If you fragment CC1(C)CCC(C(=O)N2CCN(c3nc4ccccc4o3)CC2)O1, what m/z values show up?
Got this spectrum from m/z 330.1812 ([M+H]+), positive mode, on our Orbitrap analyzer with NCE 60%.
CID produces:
**30-100%** 81.070 [C6H9+]
**5-30%** 161.071 [C9H9N2O+],79.054 [C6H7+],204.113 [C11H14N3O+],70.065 [C4H8N+],55.054 [C4H7+],141.139 [C8H17N2+]
**0-5%** 135.055 [C7H7N2O+]
